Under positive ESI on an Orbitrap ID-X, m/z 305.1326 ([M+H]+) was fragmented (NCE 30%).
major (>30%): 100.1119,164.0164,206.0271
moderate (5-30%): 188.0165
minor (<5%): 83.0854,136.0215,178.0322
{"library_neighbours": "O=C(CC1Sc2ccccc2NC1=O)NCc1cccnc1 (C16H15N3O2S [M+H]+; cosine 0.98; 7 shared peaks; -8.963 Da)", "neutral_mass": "304.1245", "formula": "C16H20N2O2S", "groups": "amide, lactam, thioether, benzene ring", "smiles": "C1CCC(NC(=O)CC2Sc3ccccc3NC2=O)CC1"}
